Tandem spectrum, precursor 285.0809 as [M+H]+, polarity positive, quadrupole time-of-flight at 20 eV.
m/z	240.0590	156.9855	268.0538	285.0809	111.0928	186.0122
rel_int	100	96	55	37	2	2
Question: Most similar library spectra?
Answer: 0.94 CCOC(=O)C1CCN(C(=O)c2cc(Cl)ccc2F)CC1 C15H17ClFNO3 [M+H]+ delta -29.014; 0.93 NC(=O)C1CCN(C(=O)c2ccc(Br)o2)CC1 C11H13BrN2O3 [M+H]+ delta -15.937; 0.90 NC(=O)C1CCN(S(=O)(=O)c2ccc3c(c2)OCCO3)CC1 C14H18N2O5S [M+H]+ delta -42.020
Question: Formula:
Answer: C13H14ClFN2O2
Question: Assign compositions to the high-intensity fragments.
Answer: 268.0538 C13H12ClFNO2+, 240.0590 C12H12ClFNO+, 156.9855 C7H3ClFO+
Question: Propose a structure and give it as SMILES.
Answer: NC(=O)C1CCN(C(=O)c2ccc(Cl)cc2F)CC1
Question: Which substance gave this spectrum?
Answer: 1-(4-chloro-2-fluorobenzoyl)piperidine-4-carboxamide
